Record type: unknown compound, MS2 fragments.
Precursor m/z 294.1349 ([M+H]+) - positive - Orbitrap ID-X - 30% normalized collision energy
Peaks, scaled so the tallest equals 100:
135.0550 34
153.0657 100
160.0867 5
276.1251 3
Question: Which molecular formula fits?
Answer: C16H15N5O
Question: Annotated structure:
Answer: O=C(Nc1cccc(-c2ccn[nH]2)c1)c1n[nH]c2c1CCC2
